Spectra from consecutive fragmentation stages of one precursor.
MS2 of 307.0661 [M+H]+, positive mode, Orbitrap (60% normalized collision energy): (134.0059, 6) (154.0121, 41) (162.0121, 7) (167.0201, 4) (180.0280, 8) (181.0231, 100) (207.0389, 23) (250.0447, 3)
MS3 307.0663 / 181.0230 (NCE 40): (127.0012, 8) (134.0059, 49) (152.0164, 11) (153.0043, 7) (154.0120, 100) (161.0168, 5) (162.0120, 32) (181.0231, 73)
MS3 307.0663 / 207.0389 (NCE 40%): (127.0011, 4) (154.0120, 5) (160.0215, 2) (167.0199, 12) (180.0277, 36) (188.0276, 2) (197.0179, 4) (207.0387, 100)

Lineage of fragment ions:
C13H12FN4O2S+, minus C5H6N2O2 gives C8H6FN2S+
C13H12FN4O2S+, minus C3H4N2O2 gives C10H8FN2S+
1. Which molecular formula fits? C13H11FN4O2S
2. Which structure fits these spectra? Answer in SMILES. O=C1CNC(=O)N1C1CN(c2nc3c(F)cccc3s2)C1
